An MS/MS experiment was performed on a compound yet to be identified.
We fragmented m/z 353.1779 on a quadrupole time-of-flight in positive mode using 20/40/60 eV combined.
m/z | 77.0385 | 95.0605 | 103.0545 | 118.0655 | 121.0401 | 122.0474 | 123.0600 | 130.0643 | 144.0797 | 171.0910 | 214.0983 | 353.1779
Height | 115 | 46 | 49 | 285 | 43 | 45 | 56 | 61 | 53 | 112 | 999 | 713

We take [M+H]+, so the intact neutral weighs 353.1779 - 1.0073 = 352.1706 Da.
Candidate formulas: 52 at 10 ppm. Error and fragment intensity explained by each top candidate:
C17H22F2N4O2 -1.3 ppm, 94%
C20H21FN4O +1.9 ppm, 94%
C10H19F3N10O +3.1 ppm, 94%
C12H20N10O3 -3.9 ppm, 94%
C15H24N6O2S +7.0 ppm, 94%
No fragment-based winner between C20H21FN4O and C12H20N10O3; C20H21FN4O is assigned (+1.9 ppm, RDBE 12).
Peak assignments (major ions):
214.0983 C12H12N3O+, loss of C8H10FN
171.0910 C11H11N2+, loss of C9H11FN2O
130.0643 C9H8N+, loss of C11H14FN3O
123.0600 C8H8F+, loss of C12H14N4O
122.0474 C6H6N2O+, loss of C14H16FN2
118.0655 C8H8N+, loss of C12H14FN3O
103.0545 C8H7+, loss of C12H15FN4O
95.0605 C5H7N2+, loss of C15H15FN2O
77.0385 C6H5+, loss of C14H17FN4O; phenyl
For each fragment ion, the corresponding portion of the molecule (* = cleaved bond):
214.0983 *C(=O)Nc1c(C)nn(-c2ccccc2)c1C
171.0910 *c1c(C)nn(-c2ccccc2)c1C
123.0600 *C(C)c1ccc(F)cc1
118.0655 *NC(C)c1ccc(*)cc1
Here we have 3-(3,5-dimethyl-1-phenyl-1H-pyrazol-4-yl)-1-[(1R)-1-(4-fluorophenyl)ethyl]urea, C20H21FN4O, whose SMILES is Cc1nn(-c2ccccc2)c(C)c1NC(=O)NC(C)c1ccc(F)cc1.
